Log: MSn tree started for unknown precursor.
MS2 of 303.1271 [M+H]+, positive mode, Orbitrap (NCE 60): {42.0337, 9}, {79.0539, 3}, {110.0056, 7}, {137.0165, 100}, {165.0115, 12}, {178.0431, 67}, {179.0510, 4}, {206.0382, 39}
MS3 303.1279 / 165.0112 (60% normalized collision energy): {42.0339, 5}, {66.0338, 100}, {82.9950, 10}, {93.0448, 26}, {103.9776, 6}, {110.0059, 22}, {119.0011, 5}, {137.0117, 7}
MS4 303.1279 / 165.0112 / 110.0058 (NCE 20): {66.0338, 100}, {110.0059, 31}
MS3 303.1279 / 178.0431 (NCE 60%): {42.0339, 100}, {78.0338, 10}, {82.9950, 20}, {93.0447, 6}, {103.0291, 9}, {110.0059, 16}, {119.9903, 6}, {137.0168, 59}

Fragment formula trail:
C15H19N4OS+, minus C7H11NO gives C8H8N3S+
{"formula": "C15H18N4OS", "smiles": "Cc1nc(N)c2c(C)c(C(=O)N3CCCC4CC43)sc2n1"}
